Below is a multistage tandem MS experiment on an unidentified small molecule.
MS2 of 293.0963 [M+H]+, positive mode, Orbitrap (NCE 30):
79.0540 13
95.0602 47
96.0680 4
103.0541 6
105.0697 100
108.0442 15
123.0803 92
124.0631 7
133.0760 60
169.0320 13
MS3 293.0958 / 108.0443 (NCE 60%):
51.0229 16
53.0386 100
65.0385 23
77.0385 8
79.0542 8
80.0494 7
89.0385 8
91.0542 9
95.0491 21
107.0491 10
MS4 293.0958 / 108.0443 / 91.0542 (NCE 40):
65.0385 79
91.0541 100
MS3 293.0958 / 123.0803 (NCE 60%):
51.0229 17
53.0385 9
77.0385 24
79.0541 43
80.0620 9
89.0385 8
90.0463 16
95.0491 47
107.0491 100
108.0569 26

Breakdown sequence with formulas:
C14H17N2O3S+, minus C8H11NO2S gives C6H6NO+
{"formula": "C14H16N2O3S", "smiles": "Cc1ccc(S(=O)(=O)Nc2nocc2C2CC2)cc1C"}
